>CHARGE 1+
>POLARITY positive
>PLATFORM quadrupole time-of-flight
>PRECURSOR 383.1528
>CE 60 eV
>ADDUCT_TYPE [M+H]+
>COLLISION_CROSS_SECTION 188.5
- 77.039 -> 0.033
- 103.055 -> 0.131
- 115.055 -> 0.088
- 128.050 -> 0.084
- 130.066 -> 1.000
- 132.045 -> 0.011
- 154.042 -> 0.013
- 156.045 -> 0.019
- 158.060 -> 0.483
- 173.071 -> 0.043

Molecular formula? C22H23ClN2O2. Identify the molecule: 3-{[2-(2-chlorophenyl)-5,5-dimethylmorpholin-4-yl]methyl}-1,2-dihydroquinolin-2-one. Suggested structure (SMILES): N1(Cc2cc3ccccc3[nH]c2=O)CC(c2ccccc2Cl)OCC1(C)C.
